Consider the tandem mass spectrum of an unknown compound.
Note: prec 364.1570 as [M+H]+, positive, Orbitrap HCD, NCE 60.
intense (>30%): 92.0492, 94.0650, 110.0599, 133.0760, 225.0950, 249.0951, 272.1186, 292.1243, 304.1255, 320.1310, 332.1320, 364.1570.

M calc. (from [M+H]+): 364.1570 - 1.0073 = 363.1497 Da
With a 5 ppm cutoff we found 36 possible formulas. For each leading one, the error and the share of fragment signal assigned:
C20H18FN5O +0.5 ppm, 100%
C13H26N5O3PS +0.9 ppm, 100%
C11H21N7O7 -1.4 ppm, 92%
Result: C20H18FN5O (+0.5 ppm, RDBE 14). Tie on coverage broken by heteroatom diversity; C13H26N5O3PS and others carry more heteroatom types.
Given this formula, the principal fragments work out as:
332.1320 C19H15FN5+, loss of CH4O
320.1310 C18H15FN5+, loss of C2H4O
94.0650 C6H8N+, loss of C14H11FN4O
92.0492 C6H6N+, loss of C14H13FN4O
Possible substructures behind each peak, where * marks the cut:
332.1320 *Cn1cc(-c2cc(-c3cn[nH]c3-c3cccc(C)n3)ccc2F)cn1
320.1310 *n1cc(-c2cc(-c3cn[nH]c3-c3cccc(C)n3)ccc2F)cn1
94.0650 *c1cccc(C)n1
92.0492 *c1cccc(C)n1
Best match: Cc1cccc(-c2[nH]ncc2-c2ccc(F)c(-c3cnn(CCO)c3)c2)n1 [C20H18FN5O]
